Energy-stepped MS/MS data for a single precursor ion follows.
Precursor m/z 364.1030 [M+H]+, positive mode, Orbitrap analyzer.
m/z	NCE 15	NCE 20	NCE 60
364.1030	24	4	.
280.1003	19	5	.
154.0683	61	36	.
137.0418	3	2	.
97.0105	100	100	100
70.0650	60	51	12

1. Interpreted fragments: 280.1003 C14H18NO3S+, 154.0683 C8H12NS+, 97.0105 C5H5S+, 70.0650 C4H8N+
2. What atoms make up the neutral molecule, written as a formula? C18H21NO3S2
3. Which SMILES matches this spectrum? CS(=O)(=O)c1ccc(CCC(=O)N(Cc2ccsc2)C2CC2)cc1
